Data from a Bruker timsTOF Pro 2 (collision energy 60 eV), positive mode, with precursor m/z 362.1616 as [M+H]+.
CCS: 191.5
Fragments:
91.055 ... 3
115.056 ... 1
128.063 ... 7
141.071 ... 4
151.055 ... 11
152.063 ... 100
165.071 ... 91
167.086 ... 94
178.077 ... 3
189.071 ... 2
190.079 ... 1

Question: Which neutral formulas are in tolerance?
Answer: C20H19N5O2 (+1.2 ppm), C12H29ClFN5S2 (+1.7 ppm), C12H29ClN3O5P (+2.7 ppm), C16H27NO6S (-4.4 ppm); 66 CHNOPSFCl formulas within 10 ppm
Question: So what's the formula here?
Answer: C20H19N5O2
Question: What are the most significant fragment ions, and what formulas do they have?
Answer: 167.086 C13H11+, 165.071 C13H9+, 91.055 C7H7+
Question: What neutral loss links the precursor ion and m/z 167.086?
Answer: C7H9N5O2
Question: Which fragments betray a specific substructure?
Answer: 91.055 = benzyl/tropylium
Question: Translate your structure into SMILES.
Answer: NC(=O)c1cn(C2CN(C(=O)C(c3ccccc3)c3ccccc3)C2)nn1
